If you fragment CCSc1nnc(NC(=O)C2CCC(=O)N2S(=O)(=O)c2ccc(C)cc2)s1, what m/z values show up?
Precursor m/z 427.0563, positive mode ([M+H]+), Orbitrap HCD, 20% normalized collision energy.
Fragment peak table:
(427.056 100) [C16H19N4O4S3+]
(316.024 33)
(272.039 2)
(246.037 21)
(238.053 9) [C11H12NO3S+]
(228.026 57) [C8H10N3OS2+]
(193.080 2)
(162.015 7) [C4H8N3S2+]
(155.016 57) [C7H7O2S+]
(119.060 9)
(109.065 6)
(84.044 14) [C4H6NO+]
